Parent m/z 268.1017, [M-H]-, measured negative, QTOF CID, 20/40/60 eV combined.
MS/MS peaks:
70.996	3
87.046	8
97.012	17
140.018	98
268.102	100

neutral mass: 269.1086
precursor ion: C13H18NO3S-
fragments: 140.018 C6H6NOS-; 97.012 C5H5S-; 87.046 C4H7O2-
formula: C13H19NO3S
rdbe: 5
groups: carboxylic acid; amide; thiophene
smiles: Cc1ccsc1C(=O)NC(C)(C)C(C)(C)C(=O)O
